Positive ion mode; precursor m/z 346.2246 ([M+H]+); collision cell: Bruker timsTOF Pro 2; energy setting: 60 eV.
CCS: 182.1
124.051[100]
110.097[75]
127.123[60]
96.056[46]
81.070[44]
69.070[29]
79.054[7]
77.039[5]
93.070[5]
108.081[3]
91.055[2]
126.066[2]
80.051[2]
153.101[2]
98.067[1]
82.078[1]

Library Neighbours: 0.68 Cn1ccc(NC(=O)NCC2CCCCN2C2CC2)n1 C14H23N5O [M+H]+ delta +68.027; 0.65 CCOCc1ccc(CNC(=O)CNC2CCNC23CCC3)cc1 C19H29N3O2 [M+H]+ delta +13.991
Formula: C18H27N5O2
Smiles: C1(NC(=O)C2CCCC2)CCC2CN(C(=O)Cc3nc(C)n[nH]3)CC21
